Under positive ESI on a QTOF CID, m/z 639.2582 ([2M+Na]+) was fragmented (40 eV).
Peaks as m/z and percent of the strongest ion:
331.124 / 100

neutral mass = 308.1336
formula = C16H18F2N2O2
